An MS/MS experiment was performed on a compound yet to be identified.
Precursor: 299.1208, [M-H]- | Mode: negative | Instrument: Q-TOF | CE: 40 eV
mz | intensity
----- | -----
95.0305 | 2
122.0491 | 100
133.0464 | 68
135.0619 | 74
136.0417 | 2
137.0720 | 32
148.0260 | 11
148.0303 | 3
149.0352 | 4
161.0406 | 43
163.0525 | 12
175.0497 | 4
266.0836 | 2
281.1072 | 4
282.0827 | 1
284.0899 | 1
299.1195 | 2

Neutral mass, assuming [M-H]-: 299.1208 + 1.0073 = 300.1281 Da.
35 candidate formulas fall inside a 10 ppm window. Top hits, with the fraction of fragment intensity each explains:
C14H18F2N2O3 -1.6 ppm, 99%
C17H17FN2O2 +2.2 ppm, 99%
C10H14F2N8O +7.4 ppm, 99%
C14H21FN2O2S -9.0 ppm, 98%
Spectrum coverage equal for C17H17FN2O2 and C14H18F2N2O3. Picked C17H17FN2O2, +2.2 ppm, RDBE 10.
Main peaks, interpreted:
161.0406 C10H6FO-, loss of C7H10N2O
137.0720 C7H9N2O-, loss of C10H7FO
135.0619 C9H8F-, loss of C8H8N2O2
133.0464 C9H6F-, loss of C8H10N2O2
122.0491 C6H6N2O-, loss of C11H10FO
Identity: N-(1,4-dimethyl-6-oxo-1,6-dihydropyridin-3-yl)-2-(4-fluorophenyl)cyclopropane-1-carboxamide, C17H17FN2O2, structure c1c(C)c(NC(=O)C2CC2c2ccc(F)cc2)cn(C)c1=O.
